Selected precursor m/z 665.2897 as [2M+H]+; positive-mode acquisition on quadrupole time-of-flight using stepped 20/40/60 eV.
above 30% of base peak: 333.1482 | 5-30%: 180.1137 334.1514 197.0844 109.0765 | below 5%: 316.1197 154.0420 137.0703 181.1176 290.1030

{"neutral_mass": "332.1404", "formula": "C17H21ClN4O", "fragments": "333.1482 C17H22ClN4O+; 197.0844 C10H14ClN2+; 180.1137 C9H14N3O+", "smiles": "Cc1n[nH]c(C)c1CC(=O)N1CCNC(c2ccccc2Cl)C1"}
